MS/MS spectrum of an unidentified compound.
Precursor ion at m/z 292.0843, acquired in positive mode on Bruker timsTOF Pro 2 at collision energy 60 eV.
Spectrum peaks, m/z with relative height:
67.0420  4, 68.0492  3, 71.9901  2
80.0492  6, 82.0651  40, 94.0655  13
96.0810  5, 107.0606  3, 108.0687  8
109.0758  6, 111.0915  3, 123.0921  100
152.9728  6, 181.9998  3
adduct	[M+H]+
formula	C10H12F3N5S
smiles	n1nc(NCc2c(C)nn(C)c2C)sc1C(F)(F)F
